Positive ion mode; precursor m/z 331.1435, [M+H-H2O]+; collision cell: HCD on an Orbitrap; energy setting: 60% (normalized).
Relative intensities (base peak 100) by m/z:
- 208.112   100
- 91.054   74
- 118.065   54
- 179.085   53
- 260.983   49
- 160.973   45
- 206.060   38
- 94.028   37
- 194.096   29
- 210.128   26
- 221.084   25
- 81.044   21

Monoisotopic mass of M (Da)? 348.1474
What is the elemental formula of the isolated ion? C21H19N2O2+
Which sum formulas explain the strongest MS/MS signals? 208.112 C15H14N+; 179.085 C14H11+; 118.065 C8H8N+; 94.028 C5H4NO+; 91.054 C7H7+
Which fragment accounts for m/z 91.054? C7H7+
Which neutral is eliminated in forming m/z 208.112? C6H5NO2
Assigned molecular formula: C21H20N2O3
Double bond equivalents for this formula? 13
Functional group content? amide; alcohol; benzene ring; furan
What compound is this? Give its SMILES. Cc1ccc(C(O)(C(=O)NN=Cc2ccco2)c2ccc(C)cc2)cc1
